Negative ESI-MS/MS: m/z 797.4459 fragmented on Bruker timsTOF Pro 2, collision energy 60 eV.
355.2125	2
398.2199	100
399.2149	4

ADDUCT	[2M-H]-
NEUTRAL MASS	399.2270
FORMULA	C21H29N5O3
